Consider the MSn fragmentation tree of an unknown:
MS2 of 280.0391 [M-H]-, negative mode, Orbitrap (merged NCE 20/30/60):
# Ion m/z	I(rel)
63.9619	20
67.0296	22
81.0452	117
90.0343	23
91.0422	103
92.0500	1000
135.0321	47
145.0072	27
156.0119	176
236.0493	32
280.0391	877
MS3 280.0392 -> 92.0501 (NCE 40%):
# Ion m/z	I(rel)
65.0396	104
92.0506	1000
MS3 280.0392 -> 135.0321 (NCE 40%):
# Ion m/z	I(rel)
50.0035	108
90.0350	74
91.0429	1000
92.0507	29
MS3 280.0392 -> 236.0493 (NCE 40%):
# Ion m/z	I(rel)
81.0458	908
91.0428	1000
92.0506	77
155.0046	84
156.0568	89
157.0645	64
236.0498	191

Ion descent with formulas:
C11H10N3O4S- -(C5H4N2O4S)-> C6H6N-
C11H10N3O4S- -(C4H5N2O2S)-> C7H5NO2-
C11H10N3O4S- -(CO2)-> C10H10N3O2S-
Deduce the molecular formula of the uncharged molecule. C11H11N3O4S
Give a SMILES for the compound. N(c1cccc(C(=O)O)c1)S(=O)(=O)c1ccn(C)n1
